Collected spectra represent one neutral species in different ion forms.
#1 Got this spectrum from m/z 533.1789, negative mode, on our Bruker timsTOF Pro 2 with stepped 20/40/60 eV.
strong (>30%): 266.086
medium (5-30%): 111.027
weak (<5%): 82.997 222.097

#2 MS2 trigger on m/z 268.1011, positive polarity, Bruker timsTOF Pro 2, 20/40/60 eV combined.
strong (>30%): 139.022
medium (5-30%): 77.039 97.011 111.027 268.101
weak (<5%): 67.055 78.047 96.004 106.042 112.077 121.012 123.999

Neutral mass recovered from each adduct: 267.0931 from 533.1789 as [2M-H]-, 267.0938 from 268.1011 as [M+H]+.
Which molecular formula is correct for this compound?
C13H17NO3S
What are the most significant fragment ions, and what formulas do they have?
from the [M+H]+ precursor, 139.022 C7H7OS+, 121.012 C7H5S+, 111.027 C6H7S+, 97.011 C5H5S+, 77.039 C6H5+
Proposed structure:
C1CC(C(=O)O)CCN1C(=O)c1sccc1CC
